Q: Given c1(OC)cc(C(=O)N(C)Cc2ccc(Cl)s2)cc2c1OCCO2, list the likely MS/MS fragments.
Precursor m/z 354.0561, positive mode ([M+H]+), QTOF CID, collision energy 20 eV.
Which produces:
130.972 / 21 <C5H4ClS+>, 179.071 / 9 <C10H11O3+>, 193.050 / 100 <C10H9O4+>,
354.056 / 6 <C16H17ClNO4S+>
CCS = 181.3
